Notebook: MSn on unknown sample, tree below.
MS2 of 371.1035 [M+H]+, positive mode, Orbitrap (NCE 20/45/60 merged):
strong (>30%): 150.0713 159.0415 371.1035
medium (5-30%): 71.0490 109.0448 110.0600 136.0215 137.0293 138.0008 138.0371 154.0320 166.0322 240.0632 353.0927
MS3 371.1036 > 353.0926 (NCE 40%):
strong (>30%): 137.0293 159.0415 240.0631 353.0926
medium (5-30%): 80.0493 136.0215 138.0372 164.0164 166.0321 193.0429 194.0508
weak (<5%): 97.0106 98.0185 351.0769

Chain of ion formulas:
C17H18F3N2O2S+ -(H2O)-> C17H16F3N2OS+
What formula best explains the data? C17H17F3N2O2S
What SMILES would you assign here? CN(Cc1ccccc1C(F)(F)F)C(=O)c1cnc(C2CCCO2)s1
